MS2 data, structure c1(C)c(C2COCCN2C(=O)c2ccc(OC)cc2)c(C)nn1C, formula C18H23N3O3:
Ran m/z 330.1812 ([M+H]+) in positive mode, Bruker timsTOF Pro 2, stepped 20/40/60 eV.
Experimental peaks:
**High (30-100%)** 135.045 / 330.182
**Mid (5-30%)** 77.039 / 178.087 / 107.050 / 153.103 / 92.026
**Low (0-5%)** 111.092
Collision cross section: 182.4
